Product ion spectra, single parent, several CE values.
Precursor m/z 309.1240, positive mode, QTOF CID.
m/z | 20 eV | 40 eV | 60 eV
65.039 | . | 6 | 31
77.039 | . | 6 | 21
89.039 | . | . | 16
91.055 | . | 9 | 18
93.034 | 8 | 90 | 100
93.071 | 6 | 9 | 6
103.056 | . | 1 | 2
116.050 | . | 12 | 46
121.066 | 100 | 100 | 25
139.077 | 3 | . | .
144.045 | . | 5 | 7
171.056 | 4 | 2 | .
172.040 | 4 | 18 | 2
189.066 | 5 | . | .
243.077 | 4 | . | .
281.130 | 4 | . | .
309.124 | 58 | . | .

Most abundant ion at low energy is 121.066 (C8H9O+); at high energy it is 93.034 (C6H5O+).
Ion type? [M+H-H2O]+. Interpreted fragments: 172.040 C10H6NO2+, 121.066 C8H9O+, 116.050 C8H6N+, 93.034 C6H5O+, 91.055 C7H7+, 89.039 C7H5+, 77.039 C6H5+, 65.039 C5H5+. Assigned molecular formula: C18H18N2O4. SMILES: O=C(NC1C2CCC(C2)C1C(=O)O)c1coc(-c2ccccc2)n1.
